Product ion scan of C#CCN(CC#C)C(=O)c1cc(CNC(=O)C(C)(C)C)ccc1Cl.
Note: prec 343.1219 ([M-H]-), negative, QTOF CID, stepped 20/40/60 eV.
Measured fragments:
over 30%: 343.1212 [C19H20ClN2O2-] 100.0764 [C5H10NO-] 224.0843 [C12H15ClNO-]
5 to 30%: 206.0618 [C14H8NO-] 118.0293 [C7H4NO-] 304.0964 [C16H17ClN2O2-] 316.1106 307.1434 [C19H19N2O2-] 268.1243 [C16H16N2O2-] 242.0367 [C14H9ClNO-] 203.0167 195.0671
